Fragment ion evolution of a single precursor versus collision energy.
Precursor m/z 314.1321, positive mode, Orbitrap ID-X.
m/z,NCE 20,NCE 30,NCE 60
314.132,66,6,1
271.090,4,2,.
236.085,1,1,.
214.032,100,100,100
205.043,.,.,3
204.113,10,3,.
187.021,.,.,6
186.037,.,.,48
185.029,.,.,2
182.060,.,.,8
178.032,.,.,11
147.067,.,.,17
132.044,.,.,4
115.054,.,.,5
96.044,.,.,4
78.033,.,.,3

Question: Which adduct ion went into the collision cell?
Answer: [M+H]+
Question: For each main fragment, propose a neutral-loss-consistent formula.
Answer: 214.032 C12H8NOS+, 186.037 C11H8NS+, 178.032 C9H8NOS+, 147.067 C9H9NO+
Question: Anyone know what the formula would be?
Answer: C17H19N3OS
Question: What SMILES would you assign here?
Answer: c1ccc(C(=O)N2CCN(C)CC2)c(Sc2ccccc2)n1
